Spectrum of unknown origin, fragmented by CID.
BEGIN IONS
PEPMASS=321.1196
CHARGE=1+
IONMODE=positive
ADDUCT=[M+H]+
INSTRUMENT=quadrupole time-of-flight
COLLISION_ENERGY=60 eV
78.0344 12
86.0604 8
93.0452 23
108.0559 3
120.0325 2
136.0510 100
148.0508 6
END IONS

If [M+H]+ is correct, the neutral compound is 321.1196 - 1.0073 = 320.1123 Da.
formula_candidates=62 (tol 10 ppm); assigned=C14H16N4O5; error=+0.8 ppm; rdbe=9
Going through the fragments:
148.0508 C7H6N3O+, loss of C7H11NO4
136.0510 C6H6N3O+, loss of C8H11NO4
86.0604 C4H8NO+, loss of C10H9N3O4
78.0344 C5H4N+, loss of C9H13N3O5
Annotation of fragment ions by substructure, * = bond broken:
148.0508 *Cn1nc2ccccn2c1=O
136.0510 *n1nc2ccccn2c1=O
86.0604 *C1COCCN1*
It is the C14H16N4O5 compound drawn as O=C(O)C1COCCN1C(=O)CCn1nc2ccccn2c1=O.
